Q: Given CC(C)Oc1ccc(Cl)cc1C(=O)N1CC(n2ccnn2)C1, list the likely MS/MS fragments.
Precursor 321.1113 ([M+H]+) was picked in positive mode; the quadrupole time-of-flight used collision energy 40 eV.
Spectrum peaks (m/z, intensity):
70.0403,0.03
99.0007,0.04
112.0876,0.03
125.0833,0.04
126.9953,0.07
154.9903,1.00
CCS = 172.3
